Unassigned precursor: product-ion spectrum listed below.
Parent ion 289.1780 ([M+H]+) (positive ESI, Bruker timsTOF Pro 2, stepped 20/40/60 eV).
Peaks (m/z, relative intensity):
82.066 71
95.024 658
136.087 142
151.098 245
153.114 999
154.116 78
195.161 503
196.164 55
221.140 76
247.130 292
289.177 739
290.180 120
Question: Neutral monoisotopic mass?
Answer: 288.1699
Question: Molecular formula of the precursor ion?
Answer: C14H21N6O+
Question: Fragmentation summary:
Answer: 195.161 C10H19N4+, 153.114 C7H13N4+, 95.024 C4H3N2O+
Question: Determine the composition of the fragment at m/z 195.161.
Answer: C10H19N4+
Question: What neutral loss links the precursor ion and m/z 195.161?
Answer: C4H2N2O
Question: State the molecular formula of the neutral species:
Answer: C14H20N6O
Question: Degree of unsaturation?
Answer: 8
Question: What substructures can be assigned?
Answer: amide; piperidine; pyrazole
Question: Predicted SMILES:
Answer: C1(c2nncn2C(C)C)CCN(C(=O)c2cn[nH]c2)CC1
Question: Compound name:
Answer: 4-[4-(propan-2-yl)-4H-1,2,4-triazol-3-yl]-1-(1H-pyrazole-4-carbonyl)piperidine
